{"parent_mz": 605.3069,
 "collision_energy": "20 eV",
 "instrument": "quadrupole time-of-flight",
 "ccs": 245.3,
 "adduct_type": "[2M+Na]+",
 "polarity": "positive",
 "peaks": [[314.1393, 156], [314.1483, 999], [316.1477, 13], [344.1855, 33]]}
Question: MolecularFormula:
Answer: C15H21N3O3
Question: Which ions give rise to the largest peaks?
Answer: 314.1483 C15H21N3NaO3+
